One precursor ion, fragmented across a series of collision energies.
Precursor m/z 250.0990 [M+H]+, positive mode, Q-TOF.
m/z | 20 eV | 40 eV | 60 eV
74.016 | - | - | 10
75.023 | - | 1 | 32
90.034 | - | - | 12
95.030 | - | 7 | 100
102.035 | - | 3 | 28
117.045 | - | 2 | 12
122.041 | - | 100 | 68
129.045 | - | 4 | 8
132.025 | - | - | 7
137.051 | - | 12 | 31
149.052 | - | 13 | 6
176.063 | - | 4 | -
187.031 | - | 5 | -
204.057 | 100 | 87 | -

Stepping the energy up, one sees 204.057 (C10H7FN3O+) lose its lead to 95.030 (C6H4F+).
Formula: C12H12FN3O2
Smiles: CCOC(=O)c1ncn(-c2ccccc2F)c1N
